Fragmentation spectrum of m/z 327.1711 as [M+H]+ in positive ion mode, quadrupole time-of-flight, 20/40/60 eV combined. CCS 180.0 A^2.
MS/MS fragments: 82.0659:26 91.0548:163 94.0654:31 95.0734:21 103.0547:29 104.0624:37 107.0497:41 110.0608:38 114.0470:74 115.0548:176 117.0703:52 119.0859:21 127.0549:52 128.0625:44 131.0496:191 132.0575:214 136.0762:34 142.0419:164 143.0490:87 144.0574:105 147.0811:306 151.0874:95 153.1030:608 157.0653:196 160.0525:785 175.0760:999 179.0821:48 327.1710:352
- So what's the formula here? C19H22N2O3
- Compound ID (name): rac-1-[(1R,2R)-2-(4-methoxyphenyl)cyclopropanecarbonyl]-4-(1,3-oxazol-2-yl)piperidine
- Can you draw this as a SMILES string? COc1ccc(C2CC2C(=O)N2CCC(c3ncco3)CC2)cc1
